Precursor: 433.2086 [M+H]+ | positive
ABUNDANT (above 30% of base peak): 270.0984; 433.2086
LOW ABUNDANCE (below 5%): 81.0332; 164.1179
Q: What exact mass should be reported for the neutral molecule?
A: 432.2022
Q: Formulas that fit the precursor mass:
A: C18H29FN4O7 (-1.6 ppm), C22H24N8O2 (-2.1 ppm), C21H36O5S2 (+2.1 ppm), C13H32N6O8S (+2.5 ppm), C25H31F2O2P (-3.8 ppm); 75 CHNOPSFCl formulas within 5 ppm
Q: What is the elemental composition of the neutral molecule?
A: C22H24N8O2
Q: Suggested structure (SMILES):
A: O=C(CCc1nnc2ccc(NCc3ccco3)nn12)N1CCN(c2ccccn2)CC1
Q: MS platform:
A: Orbitrap ID-X
Q: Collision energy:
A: NCE 20
